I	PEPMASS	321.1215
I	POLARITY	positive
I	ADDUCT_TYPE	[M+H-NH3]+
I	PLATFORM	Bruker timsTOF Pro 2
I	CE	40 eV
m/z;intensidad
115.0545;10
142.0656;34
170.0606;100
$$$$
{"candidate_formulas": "C17H18F3N3O (+1.7 ppm), C11H23N5O5S (-3.6 ppm), C7H19F4N9S (-3.7 ppm), C10H23F3N3O4P (+8.7 ppm), C16H20FN3O4 (-8.9 ppm); 48 CHNOPSFCl formulas within 10 ppm", "formula": "C17H18F3N3O", "fragments": "170.0606 C11H8NO+, 142.0656 C10H8N+", "smiles": "Cc1ccc2cccc(C(=O)N3CC(N)CCC3C(F)(F)F)c2n1"}
